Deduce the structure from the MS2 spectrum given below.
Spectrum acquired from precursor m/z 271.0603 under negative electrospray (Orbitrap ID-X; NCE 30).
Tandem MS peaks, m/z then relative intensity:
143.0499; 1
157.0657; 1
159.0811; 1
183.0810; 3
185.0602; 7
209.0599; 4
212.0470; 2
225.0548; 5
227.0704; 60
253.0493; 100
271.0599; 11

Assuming [M-H]-, subtracting the adduct gives 271.0603 + 1.0073 = 272.0676 Da for the neutral.
Of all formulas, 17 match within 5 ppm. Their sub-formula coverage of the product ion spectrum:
C10H13ClN4O3 -0.2 ppm, 60%
C7H16N2O7S -0.9 ppm, 93%
C13H14F2O2S -2.5 ppm, 98%
C15H12O5 -3.3 ppm, 100%
C7H14ClFN4O4 -4.4 ppm, 100%
Tie-break: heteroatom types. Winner C15H12O5 (-3.3 ppm, RDBE 10); runner-up C7H14ClFN4O4 needs more element kinds.
Can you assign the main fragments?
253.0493 C15H9O4-, loss of water (H2O)
227.0704 C14H11O3-, loss of carbon dioxide (CO2)
225.0548 C14H9O3-, loss of formic acid (or H2O + CO) (CH2O2)
209.0599 C14H9O2-, loss of CH2O3
The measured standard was (3R)-6,8-dihydroxy-3-(4-hydroxyphenyl)-3,4-dihydroisochromen-1-one (C15H12O5), SMILES O=C1OC(c2ccc(O)cc2)Cc2cc(O)cc(O)c21.
Note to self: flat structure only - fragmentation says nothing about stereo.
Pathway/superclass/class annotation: Shikimates and Phenylpropanoids; Coumarins
Most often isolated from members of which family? Hydrangeaceae
